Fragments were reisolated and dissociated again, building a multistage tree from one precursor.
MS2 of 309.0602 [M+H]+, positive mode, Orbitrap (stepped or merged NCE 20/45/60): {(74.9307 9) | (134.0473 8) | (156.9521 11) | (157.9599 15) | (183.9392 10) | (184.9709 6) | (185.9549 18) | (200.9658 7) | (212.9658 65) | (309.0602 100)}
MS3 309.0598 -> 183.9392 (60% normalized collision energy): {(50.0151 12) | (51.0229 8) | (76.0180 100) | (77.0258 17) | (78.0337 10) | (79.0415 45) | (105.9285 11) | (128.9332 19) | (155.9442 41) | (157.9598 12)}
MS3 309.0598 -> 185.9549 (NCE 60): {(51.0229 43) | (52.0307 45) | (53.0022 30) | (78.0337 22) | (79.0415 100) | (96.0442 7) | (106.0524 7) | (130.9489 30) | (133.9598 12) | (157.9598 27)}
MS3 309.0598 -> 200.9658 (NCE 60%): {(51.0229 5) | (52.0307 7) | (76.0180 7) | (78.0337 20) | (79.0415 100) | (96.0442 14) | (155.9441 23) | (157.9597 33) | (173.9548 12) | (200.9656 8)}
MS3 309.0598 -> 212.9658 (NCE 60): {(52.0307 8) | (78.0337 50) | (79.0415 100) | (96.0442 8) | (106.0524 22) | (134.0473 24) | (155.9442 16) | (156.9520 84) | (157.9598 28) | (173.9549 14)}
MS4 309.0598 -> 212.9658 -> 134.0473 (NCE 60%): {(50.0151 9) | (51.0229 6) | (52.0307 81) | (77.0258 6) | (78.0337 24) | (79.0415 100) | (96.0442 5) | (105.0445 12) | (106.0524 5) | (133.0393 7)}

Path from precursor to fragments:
C14H18BrN2O+ -(C8H15N)-> C6H3BrNO+
C14H18BrN2O+ -(C8H13N)-> C6H5BrNO+
C14H18BrN2O+ -(C8H12)-> C6H6BrN2O+
C14H18BrN2O+ -(C7H12)-> C7H6BrN2O+ -(Br)-> C7H6N2O+
- Anyone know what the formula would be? C14H17BrN2O
- Best-matching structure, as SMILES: O=C(NCCC1=CCCCC1)c1cncc(Br)c1
